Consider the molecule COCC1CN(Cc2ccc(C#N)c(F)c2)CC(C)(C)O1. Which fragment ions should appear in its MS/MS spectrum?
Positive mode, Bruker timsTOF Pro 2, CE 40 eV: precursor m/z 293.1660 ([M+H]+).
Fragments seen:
>30%: 84.0814,134.0405
5-30%: 107.0296,163.0672
<5%: 159.1256
